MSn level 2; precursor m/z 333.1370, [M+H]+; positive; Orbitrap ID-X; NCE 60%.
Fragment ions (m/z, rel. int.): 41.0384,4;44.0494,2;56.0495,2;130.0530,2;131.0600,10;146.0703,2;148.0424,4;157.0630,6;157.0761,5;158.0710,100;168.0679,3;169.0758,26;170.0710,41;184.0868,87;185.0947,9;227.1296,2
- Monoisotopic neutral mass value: 332.1307
- What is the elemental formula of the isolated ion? C16H21N4O2S+
- List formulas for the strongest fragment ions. 184.0868 C11H10N3+; 170.0710 C10H8N3+; 169.0758 C11H9N2+; 158.0710 C9H8N3+; 131.0600 C8H7N2+
- Deduce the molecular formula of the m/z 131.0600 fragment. C8H7N2+
- Precursor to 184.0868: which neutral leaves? C5H11NO2S
- Formula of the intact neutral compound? C16H20N4O2S
- Rings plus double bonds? 9
- Substructures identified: aniline nitrogen, sulfonamide, benzene ring, pyrimidine
- Top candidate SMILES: CN(CC1CN(c2ncnc3ccccc23)C1)S(=O)(=O)C1CC1
